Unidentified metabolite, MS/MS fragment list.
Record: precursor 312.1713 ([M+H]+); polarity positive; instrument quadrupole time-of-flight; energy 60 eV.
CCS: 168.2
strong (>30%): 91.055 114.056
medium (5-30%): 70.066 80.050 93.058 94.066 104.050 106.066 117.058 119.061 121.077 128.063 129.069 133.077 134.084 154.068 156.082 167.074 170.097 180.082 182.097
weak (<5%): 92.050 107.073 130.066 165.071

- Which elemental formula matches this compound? C18H21N3O2
- Library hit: 3-(2-{1-phenyl-1H,2H,3H,4H-pyrrolo[1,2-a]pyrazin-2-yl}ethyl)-1,3-oxazolidin-2-one
- Deduced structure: O=C1OCCN1CCN1CCn2cccc2C1c1ccccc1
